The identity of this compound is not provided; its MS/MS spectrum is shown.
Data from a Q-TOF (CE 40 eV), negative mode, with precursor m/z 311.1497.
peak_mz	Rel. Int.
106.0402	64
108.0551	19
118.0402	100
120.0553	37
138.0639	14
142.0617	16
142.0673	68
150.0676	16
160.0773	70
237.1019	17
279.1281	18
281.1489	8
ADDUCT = [M-H]-
FRAGMENTS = 160.0773 C10H10NO-; 142.0673 C10H8N-; 120.0553 C6H6N3-; 118.0402 C6H4N3-; 106.0402 C5H4N3-
FORMULA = C17H20N4O2
RDBE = 10
GROUPS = amide, methoxy, benzene ring, pyrrolidine
NAME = 5-[(2S,4R)-1-(2,3-dihydro-1H-indene-5-carbonyl)-4-methoxypyrrolidin-2-yl]-1H-1,2,4-triazole
SMILES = COC1CC(c2ncn[nH]2)N(C(=O)c2ccc3c(c2)CCC3)C1
